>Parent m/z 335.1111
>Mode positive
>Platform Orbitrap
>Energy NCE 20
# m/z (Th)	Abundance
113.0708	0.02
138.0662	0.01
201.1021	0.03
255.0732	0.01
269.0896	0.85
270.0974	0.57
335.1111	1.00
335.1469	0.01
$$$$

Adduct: [M+H]+
Formula: C16H13F3N4O
Smiles: Cc1nn(C)c2c1C(c1ccc(C(F)(F)F)cc1)C(C#N)=C(N)O2
Name: BQU57
